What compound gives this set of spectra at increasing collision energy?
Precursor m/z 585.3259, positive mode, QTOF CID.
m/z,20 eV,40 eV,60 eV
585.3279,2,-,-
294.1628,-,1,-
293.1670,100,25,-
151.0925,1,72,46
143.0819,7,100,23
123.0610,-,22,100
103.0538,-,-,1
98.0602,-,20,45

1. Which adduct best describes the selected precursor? [2M+H]+
2. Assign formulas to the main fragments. 143.0819 C6H11N2O2+; 123.0610 C8H8F+; 98.0602 C5H8NO+
3. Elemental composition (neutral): C16H21FN2O2
4. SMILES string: CCC(NC(=O)C1CCCC(=O)N1)c1ccc(C)c(F)c1
